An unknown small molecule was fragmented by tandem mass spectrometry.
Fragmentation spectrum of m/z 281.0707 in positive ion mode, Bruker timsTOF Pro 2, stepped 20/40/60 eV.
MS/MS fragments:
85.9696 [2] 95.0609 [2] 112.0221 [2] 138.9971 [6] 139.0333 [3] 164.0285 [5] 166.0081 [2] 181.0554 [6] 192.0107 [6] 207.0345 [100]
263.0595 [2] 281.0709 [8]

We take [M+H]+, so the intact neutral weighs 281.0707 - 1.0073 = 280.0634 Da.
42 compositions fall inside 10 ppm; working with C11H12N4O3S (+1.5 ppm; RDBE 8).
Taking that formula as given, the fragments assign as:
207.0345 C8H7N4OS+, loss of C3H6O2 (methyl acetate or propionic acid)
181.0554 C7H9N4S+, loss of C4H4O3
164.0285 C7H6N3S+, loss of C4H7NO3
139.0333 C6H7N2S+, loss of C5H6N2O3
138.9971 C5H3N2OS+, loss of C6H10N2O2
Substructures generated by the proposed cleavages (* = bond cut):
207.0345 *C(=O)Nc1nc(-c2cnn(C)c2)cs1
181.0554 *Nc1nc(-c2cnn(C)c2)cs1
164.0285 *c1nc(-c2cnn(C)c2)cs1
Record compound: 2-methyl-2-{[4-(1-methyl-1H-pyrazol-4-yl)-1,3-thiazol-2-yl]carbamoyl}acetic acid [C11H12N4O3S] CC(C(=O)O)C(=O)Nc1nc(-c2cnn(C)c2)cs1
